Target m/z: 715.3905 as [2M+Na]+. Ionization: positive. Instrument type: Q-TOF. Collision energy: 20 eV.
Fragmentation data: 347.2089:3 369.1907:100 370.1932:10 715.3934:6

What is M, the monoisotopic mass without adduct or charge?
346.2005
Which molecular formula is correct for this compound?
C18H26N4O3
Which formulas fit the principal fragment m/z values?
369.1907 C18H26N4NaO3+
